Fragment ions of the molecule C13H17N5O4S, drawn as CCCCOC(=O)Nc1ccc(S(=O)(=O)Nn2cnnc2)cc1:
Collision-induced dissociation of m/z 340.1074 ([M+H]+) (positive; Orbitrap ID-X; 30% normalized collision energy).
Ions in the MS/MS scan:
> 30 % at m/z 57.0697 [C4H9+], 70.0398 [C2H4N3+], 107.0601.
5–30 % at m/z 151.0500, 207.1128.
≤ 5 % at m/z 163.1228, 340.1072 [C13H18N5O4S+].
